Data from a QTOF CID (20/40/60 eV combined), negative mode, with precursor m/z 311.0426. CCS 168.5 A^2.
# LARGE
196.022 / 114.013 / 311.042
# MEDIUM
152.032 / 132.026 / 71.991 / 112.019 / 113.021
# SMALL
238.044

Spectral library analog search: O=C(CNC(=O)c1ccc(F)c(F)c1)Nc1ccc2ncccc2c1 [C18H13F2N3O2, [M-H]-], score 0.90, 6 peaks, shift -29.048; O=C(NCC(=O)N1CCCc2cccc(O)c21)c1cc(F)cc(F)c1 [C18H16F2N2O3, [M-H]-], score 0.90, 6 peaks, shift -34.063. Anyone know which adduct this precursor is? [M-H]-. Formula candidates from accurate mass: C12H10F2N4O2S (+2.0 ppm), C10H17Cl2F3O3 (-2.6 ppm), C15H9FN4OS (+5.7 ppm); 80 CHNOPSFCl formulas within 10 ppm. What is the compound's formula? C12H10F2N4O2S. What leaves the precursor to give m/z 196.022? C3H5N3S. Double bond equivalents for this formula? 9. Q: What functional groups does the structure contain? amide; benzene ring; aryl fluoride. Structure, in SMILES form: C(NC(=O)c1cc(F)cc(F)c1)C(=O)Nc1nc(C)ns1. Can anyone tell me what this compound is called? 2-[(3,5-difluorophenyl)formamido]-N-(3-methyl-1,2,4-thiadiazol-5-yl)acetamide.
